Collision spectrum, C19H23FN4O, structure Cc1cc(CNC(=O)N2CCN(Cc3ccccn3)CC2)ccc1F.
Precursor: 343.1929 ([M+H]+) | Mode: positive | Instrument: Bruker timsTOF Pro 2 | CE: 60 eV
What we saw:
99.092,999 "C5H11N2+"
92.050,965 "C6H6N+"
123.061,907 "C8H8F+"
135.092,709
93.057,313
178.135,282
84.068,274 "C4H8N2+"
106.066,208 "C7H8N+"
